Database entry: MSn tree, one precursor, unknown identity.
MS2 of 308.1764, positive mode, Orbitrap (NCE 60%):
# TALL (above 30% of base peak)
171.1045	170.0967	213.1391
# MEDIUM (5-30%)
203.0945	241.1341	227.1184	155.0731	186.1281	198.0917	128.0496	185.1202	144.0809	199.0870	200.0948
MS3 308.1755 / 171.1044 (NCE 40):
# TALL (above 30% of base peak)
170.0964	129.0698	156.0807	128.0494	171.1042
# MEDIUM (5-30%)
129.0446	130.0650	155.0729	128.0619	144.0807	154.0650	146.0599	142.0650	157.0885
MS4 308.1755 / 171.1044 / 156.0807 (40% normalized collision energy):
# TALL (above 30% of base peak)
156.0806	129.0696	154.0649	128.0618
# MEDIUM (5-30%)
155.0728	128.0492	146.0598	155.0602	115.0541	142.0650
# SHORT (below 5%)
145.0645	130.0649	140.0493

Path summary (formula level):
C19H22N3O+, minus C7H9N2O gives C12H13N+, minus CH3 gives C11H10N+
Ion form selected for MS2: [M+H]+
So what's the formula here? C19H21N3O
Candidate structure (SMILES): CC(C)c1cc(C(=O)NCCn2cccc2)c2ccccc2n1
